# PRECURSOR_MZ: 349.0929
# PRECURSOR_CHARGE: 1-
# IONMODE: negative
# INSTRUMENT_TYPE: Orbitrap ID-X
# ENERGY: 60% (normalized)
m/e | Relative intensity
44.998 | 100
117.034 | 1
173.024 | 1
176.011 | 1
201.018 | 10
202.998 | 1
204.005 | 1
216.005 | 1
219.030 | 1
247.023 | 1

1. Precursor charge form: [M+HCOO]-
2. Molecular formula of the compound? C16H16O6
3. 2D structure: CC(C)(O)C(O)COc1c2ccoc2cc2oc(=O)ccc12
4. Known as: Oxypeucedanin
